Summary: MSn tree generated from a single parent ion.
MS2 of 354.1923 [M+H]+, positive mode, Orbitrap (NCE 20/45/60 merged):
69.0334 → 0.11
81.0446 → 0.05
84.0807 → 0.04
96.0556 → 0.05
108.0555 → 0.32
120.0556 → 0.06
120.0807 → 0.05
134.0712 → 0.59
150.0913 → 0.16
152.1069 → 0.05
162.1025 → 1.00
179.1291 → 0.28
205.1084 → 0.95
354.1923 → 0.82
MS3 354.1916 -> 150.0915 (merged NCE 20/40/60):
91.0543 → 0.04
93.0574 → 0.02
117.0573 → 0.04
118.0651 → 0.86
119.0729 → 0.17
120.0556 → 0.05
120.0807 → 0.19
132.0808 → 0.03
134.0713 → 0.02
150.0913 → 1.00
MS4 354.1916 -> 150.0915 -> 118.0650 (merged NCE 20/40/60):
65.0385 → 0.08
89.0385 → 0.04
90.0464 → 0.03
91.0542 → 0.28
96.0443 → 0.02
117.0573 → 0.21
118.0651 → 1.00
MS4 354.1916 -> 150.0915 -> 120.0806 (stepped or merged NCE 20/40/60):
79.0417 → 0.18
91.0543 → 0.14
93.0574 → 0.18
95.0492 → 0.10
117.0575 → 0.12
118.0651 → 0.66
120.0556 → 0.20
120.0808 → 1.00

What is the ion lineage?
C19H24N5O2+ -(C10H12N4O)-> C9H12NO+ -(CH4O)-> C8H8N+
C19H24N5O2+ -(C10H12N4O)-> C9H12NO+ -(CH2O)-> C8H10N+
- Formula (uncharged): C19H23N5O2
- Inferred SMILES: O=C(NC1CCCN(c2cccnn2)C1)C1CCOC1c1cccnc1
